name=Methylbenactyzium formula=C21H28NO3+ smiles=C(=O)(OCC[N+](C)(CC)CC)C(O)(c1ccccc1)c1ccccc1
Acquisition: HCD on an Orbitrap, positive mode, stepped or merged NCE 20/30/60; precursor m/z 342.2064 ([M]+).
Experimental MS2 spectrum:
mass/charge Height      label
===================================
45.033      11          C2H5O+
72.081      7           C4H10N+
73.028      100         C3H5O2+
86.096      4           C5H12N+
88.112      7           C5H14N+
95.049      3
105.033     43          C7H5O+
132.138     33          C7H18NO+
183.081     8           C13H11O+
342.207     30          C21H28NO3+
